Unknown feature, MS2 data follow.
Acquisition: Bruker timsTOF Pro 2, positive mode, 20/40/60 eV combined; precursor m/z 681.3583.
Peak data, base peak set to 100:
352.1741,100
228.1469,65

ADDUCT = [2M+Na]+
NEUTRAL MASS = 329.1852
PRECURSOR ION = C34H46N10NaO4+
FRAGMENTS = 352.1741 C17H23N5NaO2+, 228.1469 C12H19N3Na+
FORMULA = C17H23N5O2
RDBE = 9
GROUPS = tertiary amine, urea, pyridine, pyrrolidine
SMILES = Cc1conc1NC(=O)N(C)CC1CCN(C)C1c1cccnc1
